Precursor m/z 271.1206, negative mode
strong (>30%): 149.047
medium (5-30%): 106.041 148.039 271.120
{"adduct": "[M-H]-", "neutral_mass": "272.1273", "formula": "C14H16N4O2", "fragments": "149.047 C6H5N4O-; 106.041 C5H4N3-", "smiles": "NC(=O)c1c[nH]c(-c2noc(C3CC4CCC3C4)n2)c1", "instrument": "Bruker timsTOF Pro 2", "collision_energy": "20 eV", "ccs": "170.2"}
